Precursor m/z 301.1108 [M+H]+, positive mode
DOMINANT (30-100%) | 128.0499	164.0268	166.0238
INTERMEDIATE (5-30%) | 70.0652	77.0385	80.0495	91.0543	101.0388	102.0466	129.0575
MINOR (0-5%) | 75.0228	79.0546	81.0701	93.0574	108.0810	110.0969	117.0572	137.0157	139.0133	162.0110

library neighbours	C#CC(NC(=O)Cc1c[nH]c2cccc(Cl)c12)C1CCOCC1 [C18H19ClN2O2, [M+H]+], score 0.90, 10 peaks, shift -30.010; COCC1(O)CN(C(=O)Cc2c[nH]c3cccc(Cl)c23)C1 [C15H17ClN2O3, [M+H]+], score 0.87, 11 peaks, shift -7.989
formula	C17H17ClN2O
diagnostic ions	77.0385 = phenyl
rdbe	10
smiles	C#CC1CCCN(C(=O)Cc2c[nH]c3cccc(Cl)c23)C1
instrument	Bruker timsTOF Pro 2
collision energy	60 eV
ccs	166.0
